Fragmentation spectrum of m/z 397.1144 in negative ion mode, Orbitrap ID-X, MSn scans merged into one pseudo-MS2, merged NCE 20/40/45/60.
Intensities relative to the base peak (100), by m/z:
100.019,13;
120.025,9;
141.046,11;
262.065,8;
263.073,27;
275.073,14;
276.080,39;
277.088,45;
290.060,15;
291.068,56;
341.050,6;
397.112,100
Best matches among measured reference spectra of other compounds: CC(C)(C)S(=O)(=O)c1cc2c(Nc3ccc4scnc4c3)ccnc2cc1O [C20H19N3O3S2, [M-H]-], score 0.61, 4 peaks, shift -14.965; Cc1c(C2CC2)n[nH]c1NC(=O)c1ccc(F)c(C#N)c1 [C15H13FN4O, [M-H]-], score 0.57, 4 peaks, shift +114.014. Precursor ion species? [M-H]-. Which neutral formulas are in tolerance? C21H25Cl2FO2 (+0.3 ppm), C20H19FN4O2S (+1.0 ppm), C18H26Cl2F2O3 (-2.6 ppm), C23H18N4OS (+3.9 ppm), C13H16F2N10OS (+4.9 ppm); 91 CHNOPSFCl formulas within 5 ppm. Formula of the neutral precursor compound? C20H19FN4O2S. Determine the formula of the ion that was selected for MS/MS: C20H18FN4O2S-. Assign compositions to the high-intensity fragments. 277.088 C16H10FN4-, 275.073 C16H8FN4-, 100.019 C7H2N-. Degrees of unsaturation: 13. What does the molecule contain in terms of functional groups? sulfone, benzene ring, pyridine, pyrazole, aryl fluoride. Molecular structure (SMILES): CC(C)(C)S(=O)(=O)c1ccc2nccc(Nc3n[nH]c4ccc(F)cc34)c2c1.
